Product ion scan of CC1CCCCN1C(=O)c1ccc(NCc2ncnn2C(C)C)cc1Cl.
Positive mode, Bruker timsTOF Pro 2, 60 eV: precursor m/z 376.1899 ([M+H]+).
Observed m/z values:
30-100% | 166.006
5-30% | 265.111,235.039,154.006,140.027,139.019,138.011,82.041,70.041
0-5% | 183.033,126.011,102.034,98.097
